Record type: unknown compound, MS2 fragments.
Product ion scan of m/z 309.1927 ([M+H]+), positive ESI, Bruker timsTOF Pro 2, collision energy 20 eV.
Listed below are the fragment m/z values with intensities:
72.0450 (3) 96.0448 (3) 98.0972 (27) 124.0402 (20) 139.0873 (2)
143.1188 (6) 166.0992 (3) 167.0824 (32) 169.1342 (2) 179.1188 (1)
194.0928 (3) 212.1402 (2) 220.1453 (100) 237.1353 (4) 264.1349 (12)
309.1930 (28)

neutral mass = 308.1848
precursor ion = C15H25N4O3+
fragments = 264.1349 C13H18N3O3+, 237.1353 C11H17N4O2+, 220.1453 C12H18N3O+, 167.0824 C8H11N2O2+, 143.1188 C7H15N2O+, 124.0402 C6H6NO2+, 98.0972 C6H12N+, 72.0450 C3H6NO+
neutral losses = C2H7N (dimethylamine or ethylamine) to 264.1349
formula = C15H24N4O3
rdbe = 6
groups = amide; urea; piperazine
smiles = N1(C(=O)c2oc(C)nc2C)CCN(C(=O)N(C)C)CC1(C)C
name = 4-(2,4-dimethyl-1,3-oxazole-5-carbonyl)-N,N,3,3-tetramethylpiperazine-1-carboxamide
